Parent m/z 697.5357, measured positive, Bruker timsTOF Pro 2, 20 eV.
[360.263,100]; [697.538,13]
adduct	[2M+Na]+
formula	C19H35N3O2
fragments	360.263 C19H35N3NaO2+
